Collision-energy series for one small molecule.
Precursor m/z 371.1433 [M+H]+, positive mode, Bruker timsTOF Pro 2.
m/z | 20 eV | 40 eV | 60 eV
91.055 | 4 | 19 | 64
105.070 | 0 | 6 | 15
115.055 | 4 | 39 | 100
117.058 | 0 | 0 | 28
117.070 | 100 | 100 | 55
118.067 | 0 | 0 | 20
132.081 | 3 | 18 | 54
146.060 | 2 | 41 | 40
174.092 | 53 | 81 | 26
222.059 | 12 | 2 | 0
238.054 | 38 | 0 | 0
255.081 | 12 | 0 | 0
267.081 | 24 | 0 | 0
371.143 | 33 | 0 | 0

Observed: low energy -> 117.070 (C9H9+) base peak; high energy -> 115.055 (C9H7+) base peak.
Question: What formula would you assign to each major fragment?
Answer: 238.054 C11H12NO3S+, 222.059 C11H12NO2S+, 174.092 C11H12NO+, 146.060 C9H8NO+, 132.081 C9H10N+, 117.070 C9H9+, 117.058 C8H7N+, 115.055 C9H7+
Question: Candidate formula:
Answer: C20H22N2O3S
Question: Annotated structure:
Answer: CC(=O)N1CCCc2ccc(S(=O)(=O)NCC3Cc4ccccc43)cc21
